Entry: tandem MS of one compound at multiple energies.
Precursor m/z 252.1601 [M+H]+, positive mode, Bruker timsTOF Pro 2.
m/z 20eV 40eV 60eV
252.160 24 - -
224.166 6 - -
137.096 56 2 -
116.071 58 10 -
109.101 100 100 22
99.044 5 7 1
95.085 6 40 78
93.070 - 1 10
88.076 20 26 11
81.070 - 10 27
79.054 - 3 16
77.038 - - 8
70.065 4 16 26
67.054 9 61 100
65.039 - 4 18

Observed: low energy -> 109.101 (C8H13+) base peak; high energy -> 67.054 (C5H7+) base peak.
- Identify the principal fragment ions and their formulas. 137.096 C9H13O+; 116.071 C5H10NO2+; 109.101 C8H13+; 95.085 C7H11+; 93.070 C7H9+; 88.076 C4H10NO+; 81.070 C6H9+; 79.054 C6H7+
- Identify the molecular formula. C14H21NO3
- Putative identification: 2-{bicyclo[2.2.1]heptan-2-yl}-N-(3-methyl-2-oxooxolan-3-yl)acetamide
- Deduced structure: CC1(NC(=O)CC2CC3CCC2C3)CCOC1=O
